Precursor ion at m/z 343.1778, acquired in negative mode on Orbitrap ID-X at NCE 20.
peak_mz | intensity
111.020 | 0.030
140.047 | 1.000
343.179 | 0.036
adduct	[M-H]-
formula	C18H24N4O3
fragments	140.047 C5H6N3O2-; 111.020 C4H3N2O2-
smiles	CCc1ccc(C(NC(=O)N2CC3(C2)NC(=O)NC3=O)C(C)C)cc1
